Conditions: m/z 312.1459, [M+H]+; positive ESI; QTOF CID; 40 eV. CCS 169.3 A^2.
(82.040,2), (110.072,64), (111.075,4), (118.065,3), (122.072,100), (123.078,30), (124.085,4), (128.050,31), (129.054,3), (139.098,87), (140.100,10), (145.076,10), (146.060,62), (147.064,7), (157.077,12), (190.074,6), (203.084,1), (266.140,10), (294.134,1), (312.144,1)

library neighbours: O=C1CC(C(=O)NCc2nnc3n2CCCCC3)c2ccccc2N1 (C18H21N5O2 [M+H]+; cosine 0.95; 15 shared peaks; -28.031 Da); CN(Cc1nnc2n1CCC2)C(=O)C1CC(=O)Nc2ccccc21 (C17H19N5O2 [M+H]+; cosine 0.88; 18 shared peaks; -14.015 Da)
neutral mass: 311.1382
formula: C16H17N5O2
fragments: 266.140 C15H16N5+; 157.077 C10H9N2+; 146.060 C9H8NO+; 145.076 C9H9N2+; 139.098 C6H11N4+; 128.050 C9H6N+; 122.072 C6H8N3+; 110.072 C5H8N3+
groups: amide; lactam; benzene ring
smiles: C1(=O)CC(C(=O)NCc2nnc3n2CCC3)c2ccccc2N1
name: 2-oxo-N-({5H,6H,7H-pyrrolo[2,1-c][1,2,4]triazol-3-yl}methyl)-1,2,3,4-tetrahydroquinoline-4-carboxamide
